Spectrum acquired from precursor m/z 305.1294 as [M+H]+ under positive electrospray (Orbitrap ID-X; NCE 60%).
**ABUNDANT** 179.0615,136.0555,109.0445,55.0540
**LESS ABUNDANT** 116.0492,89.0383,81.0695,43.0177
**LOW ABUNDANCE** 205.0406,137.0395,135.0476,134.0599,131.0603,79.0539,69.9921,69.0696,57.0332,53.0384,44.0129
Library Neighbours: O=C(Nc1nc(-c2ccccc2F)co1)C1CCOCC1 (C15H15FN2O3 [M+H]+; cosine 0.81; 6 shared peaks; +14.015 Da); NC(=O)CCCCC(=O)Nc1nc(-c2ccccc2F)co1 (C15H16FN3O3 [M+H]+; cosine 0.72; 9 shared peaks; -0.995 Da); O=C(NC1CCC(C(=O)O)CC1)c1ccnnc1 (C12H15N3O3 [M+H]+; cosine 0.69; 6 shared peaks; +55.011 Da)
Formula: C16H17FN2O3
Precursor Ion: C16H18FN2O3+
Fragments: 179.0615 C9H8FN2O+; 136.0555 C8H7FN+; 109.0445 C7H6F+
Smiles: CC1CC(C(=O)Nc2nc(-c3ccccc3F)co2)CCO1
